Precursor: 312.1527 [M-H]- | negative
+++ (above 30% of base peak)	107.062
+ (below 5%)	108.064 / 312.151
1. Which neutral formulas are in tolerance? C15H21F2N3O2 (-0.7 ppm), C16H25FNO2P (-2.3 ppm), C18H20FN3O (+3.0 ppm), C18H23N3S (-4.1 ppm), C9H24ClN7O3 (-9.4 ppm); 28 CHNOPSFCl formulas within 10 ppm
2. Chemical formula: C18H20FN3O
3. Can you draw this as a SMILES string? Cc1cnccc1NC(=O)NC1(c2ccc(F)cc2)CCCC1
4. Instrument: Bruker timsTOF Pro 2
5. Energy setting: 20/40/60 eV combined
6. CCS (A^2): 186.7
